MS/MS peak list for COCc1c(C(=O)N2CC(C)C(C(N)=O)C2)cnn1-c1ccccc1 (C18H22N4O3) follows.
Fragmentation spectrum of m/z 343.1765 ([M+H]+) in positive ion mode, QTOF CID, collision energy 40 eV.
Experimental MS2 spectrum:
[311.151,8] (C17H19N4O2+)
[215.083,7] (C12H11N2O2+)
[185.072,84] (C11H9N2O+)
[183.056,100] (C11H7N2O+)
[157.077,8] (C10H9N2+)
[156.069,7] (C10H8N2+)
[155.061,8] (C10H7N2+)
[130.066,9]
